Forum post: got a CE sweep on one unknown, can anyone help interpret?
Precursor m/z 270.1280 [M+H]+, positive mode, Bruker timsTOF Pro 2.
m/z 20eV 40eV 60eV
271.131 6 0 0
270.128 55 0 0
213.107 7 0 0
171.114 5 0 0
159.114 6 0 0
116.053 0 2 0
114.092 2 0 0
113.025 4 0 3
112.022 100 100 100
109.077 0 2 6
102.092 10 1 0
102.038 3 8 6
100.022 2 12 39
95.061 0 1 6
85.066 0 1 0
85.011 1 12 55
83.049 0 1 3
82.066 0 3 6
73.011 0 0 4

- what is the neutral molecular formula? C12H19N3O2S
- What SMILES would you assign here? Cc1ncsc1CN(C)C(=O)NCC1CCCO1
